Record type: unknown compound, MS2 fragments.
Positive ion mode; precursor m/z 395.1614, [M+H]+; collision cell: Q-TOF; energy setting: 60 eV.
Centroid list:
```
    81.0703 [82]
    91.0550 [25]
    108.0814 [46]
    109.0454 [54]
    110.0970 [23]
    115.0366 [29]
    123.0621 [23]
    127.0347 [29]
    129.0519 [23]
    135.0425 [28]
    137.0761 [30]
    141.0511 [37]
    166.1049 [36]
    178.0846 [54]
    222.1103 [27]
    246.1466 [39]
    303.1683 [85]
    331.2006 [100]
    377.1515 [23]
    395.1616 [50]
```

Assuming [M+H]+, subtracting the adduct gives 395.1614 - 1.0073 = 394.1541 Da for the neutral.
Mass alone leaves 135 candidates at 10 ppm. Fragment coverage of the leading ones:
C17H25F3N2O3S +0.8 ppm, 100%
C15H22N8O3S +1.4 ppm, 90%
C12H23FN8O4S -1.5 ppm, 95%
C13H27N6O4PS -2.8 ppm, 93%
Consensus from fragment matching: C17H25F3N2O3S (+0.8 ppm error, RDBE 5).
Working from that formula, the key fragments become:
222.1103 C10H15F3NO+, loss of C7H11NO2S
178.0846 C8H11F3N+, loss of C9H15NO3S
141.0511 C8H7F2+, loss of C9H19FN2O3S
135.0425 C6H6F3+, loss of C11H20N2O3S
127.0347 C7H5F2+, loss of C10H21FN2O3S
110.0970 C7H12N+, loss of C10H14F3NO3S
81.0703 C6H9+, loss of C11H17F3N2O3S
Which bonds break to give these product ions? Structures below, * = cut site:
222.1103 *N1CCC(C(F)(F)F)C2(CCOCC2)C1
110.0970 *CC1(C#N)CCCC1
81.0703 *CC1(*)CCCC1
The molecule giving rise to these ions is N#CC1(CS(=O)(=O)N2CCC(C(F)(F)F)C3(CCOCC3)C2)CCCC1 (C17H25F3N2O3S).
